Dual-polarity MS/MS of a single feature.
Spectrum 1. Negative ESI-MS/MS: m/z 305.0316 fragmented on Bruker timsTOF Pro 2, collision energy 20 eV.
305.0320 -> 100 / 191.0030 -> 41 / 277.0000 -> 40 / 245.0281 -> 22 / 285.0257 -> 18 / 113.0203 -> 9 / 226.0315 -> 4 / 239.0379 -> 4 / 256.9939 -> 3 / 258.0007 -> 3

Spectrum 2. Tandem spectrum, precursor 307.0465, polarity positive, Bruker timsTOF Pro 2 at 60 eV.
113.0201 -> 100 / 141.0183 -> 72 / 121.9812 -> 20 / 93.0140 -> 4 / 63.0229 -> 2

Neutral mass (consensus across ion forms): 306.0389 from 305.0316 as [M-H]-; 306.0392 from 307.0465 as [M+H]+
- Which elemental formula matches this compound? C13H8F2N4OS
- Top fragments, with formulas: from the [M-H]- precursor, 285.0257 C13H6FN4OS-, 277.0000 C11H3F2N4OS-, 245.0281 C11H3F2N4O-, 191.0030 C7H3N4OS-, 113.0203 C6H3F2-
- Connectivity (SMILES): N#Cc1c(NC(=O)c2cccc(F)c2F)nc2n1CCS2
